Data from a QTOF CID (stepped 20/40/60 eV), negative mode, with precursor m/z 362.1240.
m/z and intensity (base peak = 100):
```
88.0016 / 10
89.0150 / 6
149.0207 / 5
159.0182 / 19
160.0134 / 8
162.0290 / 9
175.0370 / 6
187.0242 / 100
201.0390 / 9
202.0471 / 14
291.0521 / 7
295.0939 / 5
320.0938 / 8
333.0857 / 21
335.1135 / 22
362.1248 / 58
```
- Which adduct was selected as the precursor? [M-H]-
- What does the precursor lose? CHN (hydrogen cyanide) to 335.1135
- Give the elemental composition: C17H16F3N5O
- Annotation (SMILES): CCOc1cccc(C2CC2Nc2ccc3nnc(C(F)(F)F)n3n2)c1
